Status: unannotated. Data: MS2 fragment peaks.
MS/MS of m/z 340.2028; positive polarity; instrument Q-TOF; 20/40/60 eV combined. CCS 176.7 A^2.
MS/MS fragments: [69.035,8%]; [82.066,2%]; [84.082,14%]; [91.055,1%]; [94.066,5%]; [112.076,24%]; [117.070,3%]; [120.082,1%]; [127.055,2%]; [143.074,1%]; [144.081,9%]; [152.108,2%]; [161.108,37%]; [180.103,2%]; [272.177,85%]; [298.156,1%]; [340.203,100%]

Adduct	[M+H]+
Formula	C20H25N3O2
Smiles	C1CC1C(=O)N1CCC(c2nc(CCCc3ccccc3)no2)CC1
